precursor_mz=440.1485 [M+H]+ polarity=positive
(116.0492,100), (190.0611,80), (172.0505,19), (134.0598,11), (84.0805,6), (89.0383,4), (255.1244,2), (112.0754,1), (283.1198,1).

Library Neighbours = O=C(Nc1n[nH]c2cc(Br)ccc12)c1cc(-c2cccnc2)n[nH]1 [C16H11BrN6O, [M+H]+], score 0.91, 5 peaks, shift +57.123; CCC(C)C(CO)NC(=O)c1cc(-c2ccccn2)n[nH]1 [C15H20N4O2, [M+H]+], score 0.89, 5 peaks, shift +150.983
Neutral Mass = 439.1411
Formula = C22H22ClN5O3
Fragments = 172.0505 C9H6N3O+, 134.0598 C8H8NO+, 116.0492 C8H6N+, 89.0383 C7H5+, 84.0805 C5H10N+
Diagnostic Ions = 84.0805 = tetrahydropyridinium (piperidine type)
Name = N-(5-CHLORO-2-METHOXYPHENYL)-1-[5-(PYRIDIN-2-YL)-1H-PYRAZOLE-3-CARBONYL]PIPERIDINE-3-CARBOXAMIDE
Smiles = COc1ccc(Cl)cc1NC(=O)C1CCCN(C(=O)c2cc(-c3ccccn3)n[nH]2)C1
Instrument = Orbitrap ID-X
Collision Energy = 60% (normalized)
